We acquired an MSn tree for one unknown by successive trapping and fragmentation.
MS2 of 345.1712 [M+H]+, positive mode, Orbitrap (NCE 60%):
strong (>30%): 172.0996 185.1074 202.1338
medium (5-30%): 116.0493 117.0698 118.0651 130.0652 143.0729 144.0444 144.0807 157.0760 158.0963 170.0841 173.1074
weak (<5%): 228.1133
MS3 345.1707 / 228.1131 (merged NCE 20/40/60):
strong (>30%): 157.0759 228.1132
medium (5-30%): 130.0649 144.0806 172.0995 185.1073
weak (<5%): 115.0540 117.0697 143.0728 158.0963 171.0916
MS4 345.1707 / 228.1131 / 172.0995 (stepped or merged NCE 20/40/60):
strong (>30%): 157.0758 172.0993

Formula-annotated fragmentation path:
C21H21N4O+, minus C8H7N gives C13H14N3O+, minus C2H2NO gives C11H12N2+
Formula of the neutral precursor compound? C21H20N4O
Name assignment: N-{2-[4-(1-methyl-1H-pyrazol-5-yl)phenyl]ethyl}-1H-indole-2-carboxamide
Deduced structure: Cn1nccc1-c1ccc(CCNC(=O)c2cc3ccccc3[nH]2)cc1
